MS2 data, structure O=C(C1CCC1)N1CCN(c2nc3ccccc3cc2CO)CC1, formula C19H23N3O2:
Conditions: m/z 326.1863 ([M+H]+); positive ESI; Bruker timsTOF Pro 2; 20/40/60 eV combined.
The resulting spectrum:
326.187 100 C19H24N3O2+
308.176 70 C19H22N3O+
183.093 55 C12H11N2+
226.135 50 C14H16N3+
244.145 14 C14H18N3O+
225.127 13
142.066 10 C10H8N+
198.104 9 C12H12N3+
171.092 7 C11H11N2+
159.093 7 C10H11N2+
182.086 5 C12H10N2+
201.104 5 C12H13N2O+
